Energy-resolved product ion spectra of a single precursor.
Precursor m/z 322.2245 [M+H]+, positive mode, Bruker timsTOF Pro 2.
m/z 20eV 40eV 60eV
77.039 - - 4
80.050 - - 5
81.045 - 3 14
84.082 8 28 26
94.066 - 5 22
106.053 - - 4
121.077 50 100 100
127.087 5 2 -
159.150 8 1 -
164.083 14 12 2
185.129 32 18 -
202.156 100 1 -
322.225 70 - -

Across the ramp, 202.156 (C9H20N3O2+) is the base peak at the low end and 121.077 (C7H9N2+) at the high end.
Question: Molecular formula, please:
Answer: C16H27N5O2
Question: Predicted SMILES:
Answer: CC1C(N(C)CCO)CCN1C(=O)NC1CCCn2nccc21
